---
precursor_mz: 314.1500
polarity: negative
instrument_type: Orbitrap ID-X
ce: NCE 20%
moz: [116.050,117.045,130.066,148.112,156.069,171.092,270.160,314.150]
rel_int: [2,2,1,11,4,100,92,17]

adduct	[M-H]-
formula	C17H21N3O3
groups	amide, piperidine, furan
smiles	Cc1ccc(OC2CCCN(C(=O)c3cc(C)oc3C)C2)nn1
